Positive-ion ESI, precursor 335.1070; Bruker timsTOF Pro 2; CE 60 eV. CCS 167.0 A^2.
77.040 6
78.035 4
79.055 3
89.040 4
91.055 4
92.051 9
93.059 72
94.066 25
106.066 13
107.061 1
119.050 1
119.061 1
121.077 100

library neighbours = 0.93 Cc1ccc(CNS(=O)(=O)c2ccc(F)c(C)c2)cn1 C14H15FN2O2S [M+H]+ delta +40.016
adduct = [M+H]+
neutral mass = 334.0987
formula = C16H18N2O4S
rdbe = 9
smiles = COC(=O)c1cccc(S(=O)(=O)NCc2ccc(C)nc2)c1C
